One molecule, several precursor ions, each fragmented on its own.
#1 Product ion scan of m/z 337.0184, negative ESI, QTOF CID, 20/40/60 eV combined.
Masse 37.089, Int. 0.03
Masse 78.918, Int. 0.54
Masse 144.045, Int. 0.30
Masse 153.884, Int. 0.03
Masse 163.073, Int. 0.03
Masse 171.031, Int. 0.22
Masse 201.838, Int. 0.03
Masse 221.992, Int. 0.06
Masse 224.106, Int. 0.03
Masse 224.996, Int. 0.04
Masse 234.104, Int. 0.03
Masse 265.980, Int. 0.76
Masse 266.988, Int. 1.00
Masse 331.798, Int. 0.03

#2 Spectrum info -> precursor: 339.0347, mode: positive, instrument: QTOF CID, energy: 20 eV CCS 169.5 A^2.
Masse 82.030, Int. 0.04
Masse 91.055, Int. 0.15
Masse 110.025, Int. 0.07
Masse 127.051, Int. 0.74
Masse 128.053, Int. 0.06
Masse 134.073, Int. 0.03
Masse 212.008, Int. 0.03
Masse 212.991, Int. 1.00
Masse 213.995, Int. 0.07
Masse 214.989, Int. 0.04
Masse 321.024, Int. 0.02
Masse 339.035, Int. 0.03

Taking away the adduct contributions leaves 338.0257 from 337.0184 as [M-H]-; 338.0274 from 339.0347 as [M+H]+.
- what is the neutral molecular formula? C14H15BrN2O3
- Can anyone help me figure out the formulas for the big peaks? from the [M-H]- precursor, 221.992 C10H9BrN-, 163.073 C10H11O2-, 78.918 Br-
- Annotated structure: Cc1nocc1C(=O)NC(C)(CO)c1cccc(Br)c1
